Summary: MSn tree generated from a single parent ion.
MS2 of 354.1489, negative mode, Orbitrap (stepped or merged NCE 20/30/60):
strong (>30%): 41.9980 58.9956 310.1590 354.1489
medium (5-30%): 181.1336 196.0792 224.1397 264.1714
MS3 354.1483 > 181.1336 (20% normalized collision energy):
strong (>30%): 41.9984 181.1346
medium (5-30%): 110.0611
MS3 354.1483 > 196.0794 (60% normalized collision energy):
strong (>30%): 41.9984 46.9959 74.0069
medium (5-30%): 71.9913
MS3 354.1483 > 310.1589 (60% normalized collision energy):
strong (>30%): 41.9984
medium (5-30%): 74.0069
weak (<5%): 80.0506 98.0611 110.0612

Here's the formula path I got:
C16H24N3O4S- -(C6H7NO3S)-> C10H17N2O-
C16H24N3O4S- -(C6H10N2O3)-> C10H14NOS-
C16H24N3O4S- -(CO2)-> C15H24N3O2S-
Which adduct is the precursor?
[M-H]-
Proposed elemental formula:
C16H25N3O4S
Translate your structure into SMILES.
O=C(NC1CSC(C(=O)O)C1)C1CCN(C(=O)N2CCCC2)CC1
Known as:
rac-(2R,4R)-4-[1-(pyrrolidine-1-carbonyl)piperidine-4-amido]thiolane-2-carboxylic acid
